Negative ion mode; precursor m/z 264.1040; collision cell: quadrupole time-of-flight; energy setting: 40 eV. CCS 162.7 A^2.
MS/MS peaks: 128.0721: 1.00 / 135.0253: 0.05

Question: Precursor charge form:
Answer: [M-H]-
Question: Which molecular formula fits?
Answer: C14H16FNO3
Question: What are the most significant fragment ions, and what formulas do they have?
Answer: 135.0253 C8H4FO-; 128.0721 C6H10NO2-
Question: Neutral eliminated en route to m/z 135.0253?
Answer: C6H11NO2
Question: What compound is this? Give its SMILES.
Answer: C1CCC(C(=O)O)N(C(=O)Cc2ccc(F)cc2)C1
Question: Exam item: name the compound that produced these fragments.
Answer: (2R)-1-[2-(4-fluorophenyl)acetyl]piperidine-2-carboxylic acid
